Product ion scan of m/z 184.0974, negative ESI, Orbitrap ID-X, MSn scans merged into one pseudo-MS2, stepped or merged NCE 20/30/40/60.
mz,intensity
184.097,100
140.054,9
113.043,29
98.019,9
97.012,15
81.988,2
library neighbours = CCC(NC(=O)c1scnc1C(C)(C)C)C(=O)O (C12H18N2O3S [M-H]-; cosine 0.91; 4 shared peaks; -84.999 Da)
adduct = [M-H]-
formula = C9H15NO3
